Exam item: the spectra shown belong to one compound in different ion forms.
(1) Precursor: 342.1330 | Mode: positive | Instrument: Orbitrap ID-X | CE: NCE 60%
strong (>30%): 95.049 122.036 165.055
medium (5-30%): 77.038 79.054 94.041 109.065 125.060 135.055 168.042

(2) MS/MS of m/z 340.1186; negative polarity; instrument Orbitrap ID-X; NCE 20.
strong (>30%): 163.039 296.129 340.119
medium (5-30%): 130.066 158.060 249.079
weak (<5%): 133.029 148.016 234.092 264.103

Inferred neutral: 341.1257 from 342.1330 as [M+H]+; 341.1259 from 340.1186 as [M-H]-
{"formula": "C19H19NO5", "fragments": "from the [M+H]+ precursor, 165.055 C9H9O3+, 125.060 C7H9O2+, 122.036 C7H6O2+, 109.065 C7H9O+, 95.049 C6H7O+", "smiles": "c1ccc(C(=O)O)c2c1CN(C(=O)c1cc(OC)ccc1OC)CC2"}
